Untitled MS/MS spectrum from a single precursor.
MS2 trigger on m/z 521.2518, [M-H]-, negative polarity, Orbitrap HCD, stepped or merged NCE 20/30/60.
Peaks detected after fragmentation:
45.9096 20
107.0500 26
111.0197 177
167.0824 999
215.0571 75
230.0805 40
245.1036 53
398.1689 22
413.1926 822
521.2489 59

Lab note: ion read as [M-H]-, so M = 521.2518 + 1.0073 = 522.2591 Da.
Filtering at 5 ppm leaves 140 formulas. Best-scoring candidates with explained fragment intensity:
C27H34N6O5 0.0 ppm, 99%
C23H39FN2O10 +0.4 ppm, 99%
C27H42N2O4S2 +0.9 ppm, 99%
C19H38N8O7S +1.3 ppm, 99%
Tie-break: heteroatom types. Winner C27H34N6O5 (0.0 ppm, RDBE 14); runner-up C23H39FN2O10 needs more element kinds.
Sub-formulas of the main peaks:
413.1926 C20H25N6O4-, loss of C7H8O
245.1036 C12H13N4O2-, loss of C15H20N2O3
215.0571 C10H7N4O2-, loss of C17H26N2O3
167.0824 C8H11N2O2-, loss of C19H22N4O3
Rough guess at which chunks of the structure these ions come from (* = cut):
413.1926 *C(=O)N1CCN(c2nc(N)c3cc(OC)c(OC)cc3n2)CC1C(=O)NC(C)(C)C
215.0571 *N(*)c1nc(N)c2cc(OC)c(OC)cc2n1
The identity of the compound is COc1cc2nc(N3CCN(C(=O)OCc4ccccc4)C(C(=O)NC(C)(C)C)C3)nc(N)c2cc1OC, formula C27H34N6O5.
